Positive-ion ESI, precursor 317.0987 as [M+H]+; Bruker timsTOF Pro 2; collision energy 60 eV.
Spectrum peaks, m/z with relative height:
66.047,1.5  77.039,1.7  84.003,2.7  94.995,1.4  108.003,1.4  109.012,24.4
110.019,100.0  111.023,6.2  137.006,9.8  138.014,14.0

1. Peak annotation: 138.014 C7H6OS+, 110.019 C6H6S+, 109.012 C6H5S+
2. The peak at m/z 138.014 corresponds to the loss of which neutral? C6H15N2O2S
3. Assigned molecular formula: C13H20N2O3S2
4. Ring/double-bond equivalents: 5
5. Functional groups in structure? amide, secondary amine, piperazine, thiophene
6. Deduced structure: Cc1sc(C(=O)N2CCNC(C)C2)cc1CS(C)(=O)=O
